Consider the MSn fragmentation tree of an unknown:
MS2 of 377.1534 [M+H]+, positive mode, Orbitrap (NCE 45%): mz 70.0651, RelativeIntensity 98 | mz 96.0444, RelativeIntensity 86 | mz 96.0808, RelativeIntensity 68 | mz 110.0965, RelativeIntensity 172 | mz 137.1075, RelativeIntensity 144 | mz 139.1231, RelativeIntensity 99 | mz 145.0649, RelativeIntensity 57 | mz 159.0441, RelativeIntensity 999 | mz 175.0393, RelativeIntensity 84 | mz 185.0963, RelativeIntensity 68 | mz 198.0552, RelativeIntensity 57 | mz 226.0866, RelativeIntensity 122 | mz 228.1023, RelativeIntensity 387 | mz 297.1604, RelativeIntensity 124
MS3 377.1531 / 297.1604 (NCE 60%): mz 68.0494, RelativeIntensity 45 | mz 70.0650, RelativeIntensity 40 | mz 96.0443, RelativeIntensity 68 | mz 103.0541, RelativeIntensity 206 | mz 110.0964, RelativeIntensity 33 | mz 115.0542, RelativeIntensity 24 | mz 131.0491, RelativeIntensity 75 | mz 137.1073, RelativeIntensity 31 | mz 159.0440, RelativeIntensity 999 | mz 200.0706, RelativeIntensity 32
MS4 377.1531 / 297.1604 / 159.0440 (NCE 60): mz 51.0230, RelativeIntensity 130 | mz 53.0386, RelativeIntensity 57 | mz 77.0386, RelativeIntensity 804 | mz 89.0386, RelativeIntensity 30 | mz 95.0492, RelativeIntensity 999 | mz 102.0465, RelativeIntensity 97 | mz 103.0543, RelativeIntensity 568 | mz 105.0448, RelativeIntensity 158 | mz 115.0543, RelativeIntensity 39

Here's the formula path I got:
C19H25N2O4S+, minus CH4O2S gives C18H21N2O2+, minus C8H14N2 gives C10H7O2+
{"formula": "C19H24N2O4S", "smiles": "CS(=O)(=O)Cc1c(C(=O)N2CCC(N3CCCC3)C2)oc2ccccc12"}
